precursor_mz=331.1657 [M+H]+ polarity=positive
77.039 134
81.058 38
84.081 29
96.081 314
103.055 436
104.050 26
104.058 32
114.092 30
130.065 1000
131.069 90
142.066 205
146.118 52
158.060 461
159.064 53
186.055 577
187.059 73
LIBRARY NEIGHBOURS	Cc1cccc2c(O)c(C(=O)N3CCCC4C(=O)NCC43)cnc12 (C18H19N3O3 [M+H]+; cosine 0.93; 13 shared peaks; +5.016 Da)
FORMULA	C18H22N2O4
GROUPS	amide; alcohol; methoxy; benzene ring; pyridine; pyrrolidine
SMILES	COCC1(CO)CCN(C(=O)c2cnc3cc(C)ccc3c2O)C1
INSTRUMENT	Bruker timsTOF Pro 2
COLLISION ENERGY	60 eV
CCS	180.7
